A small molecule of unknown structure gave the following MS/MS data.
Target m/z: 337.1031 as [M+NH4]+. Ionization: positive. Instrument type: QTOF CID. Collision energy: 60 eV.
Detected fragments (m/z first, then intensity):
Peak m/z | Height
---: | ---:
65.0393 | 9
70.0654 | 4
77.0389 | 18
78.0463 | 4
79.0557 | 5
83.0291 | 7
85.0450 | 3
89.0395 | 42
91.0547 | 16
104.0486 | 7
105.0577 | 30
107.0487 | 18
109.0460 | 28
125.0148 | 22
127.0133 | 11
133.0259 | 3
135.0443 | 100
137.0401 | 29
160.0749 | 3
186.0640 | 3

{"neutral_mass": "319.0690", "precursor_ion": "C13H19F2N2O4S+", "fragments": "135.0443 C8H7O2+, 105.0577 C7H7N+, 77.0389 C6H5+", "diagnostic_ions": "91.0547 = benzyl/tropylium; 77.0389 = phenyl", "formula": "C13H15F2NO4S", "rdbe": "6", "groups": "carboxylic acid, sulfonamide, benzene ring", "name": "3-{[(3,3-difluorocyclobutyl)methanesulfonamido]methyl}benzoic acid", "smiles": "O=C(O)c1cccc(CNS(=O)(=O)CC2CC(F)(F)C2)c1"}
